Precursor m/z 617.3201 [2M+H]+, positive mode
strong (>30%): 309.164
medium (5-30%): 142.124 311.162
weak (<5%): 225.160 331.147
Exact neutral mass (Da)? 308.1558
Molecular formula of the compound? C16H24N2O2S
Can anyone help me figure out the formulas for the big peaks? 142.124 C8H16NO+
Which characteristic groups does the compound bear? urea, thiophene
Best-matching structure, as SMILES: CCC(NC(=O)NC1CCCC2OCCC12)c1cccs1
What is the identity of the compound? 3-(octahydro-1-benzofuran-4-yl)-1-[1-(thiophen-2-yl)propyl]urea
MS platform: Bruker timsTOF Pro 2
Energy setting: 20 eV
Collision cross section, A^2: 248.8
